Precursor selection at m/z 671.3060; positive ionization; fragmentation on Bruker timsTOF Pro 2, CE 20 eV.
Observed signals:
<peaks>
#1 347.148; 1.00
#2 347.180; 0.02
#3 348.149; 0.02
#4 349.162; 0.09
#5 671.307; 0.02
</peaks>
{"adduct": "[2M+Na]+", "formula": "C18H20N4O2", "fragments": "347.148 C18H20N4NaO2+"}
